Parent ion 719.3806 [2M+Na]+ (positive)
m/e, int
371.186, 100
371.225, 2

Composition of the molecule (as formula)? C18H25FN4O2
MS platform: Bruker timsTOF Pro 2
CE: stepped 20/40/60 eV
CCS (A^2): 262.6
